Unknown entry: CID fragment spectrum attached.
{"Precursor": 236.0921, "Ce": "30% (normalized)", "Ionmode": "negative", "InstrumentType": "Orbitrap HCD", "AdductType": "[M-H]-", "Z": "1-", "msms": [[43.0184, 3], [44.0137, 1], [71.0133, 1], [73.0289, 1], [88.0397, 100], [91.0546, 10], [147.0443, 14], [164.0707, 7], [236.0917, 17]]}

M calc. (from [M-H]-): 236.0921 + 1.0073 = 237.0994 Da
Tolerance 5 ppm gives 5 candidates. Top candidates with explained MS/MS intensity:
C7H16ClN5O2 +0.5 ppm, 93%
C6H16N5O3P +1.3 ppm, 100%
C12H15NO4 -3.1 ppm, 100%
Equal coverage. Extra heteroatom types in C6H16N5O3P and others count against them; C12H15NO4 stands (-3.1 ppm, RDBE 6).
Assign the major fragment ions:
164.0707 C9H10NO2-, loss of C3H4O2
147.0443 C9H7O2-, loss of C3H7NO2
91.0546 C7H7-, loss of C5H7NO4
88.0397 C3H6NO2-, loss of C9H8O2
Substructures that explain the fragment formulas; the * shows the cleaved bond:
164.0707 *NC(Cc1ccccc1)C(=O)O
147.0443 *C(Cc1ccccc1)C(=O)O
91.0546 *Cc1ccccc1
88.0397 *NC(=O)C(C)O
The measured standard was N-lactoyl-phenylalanine (C12H15NO4), SMILES CC(O)C(=O)NC(Cc1ccccc1)C(=O)O.
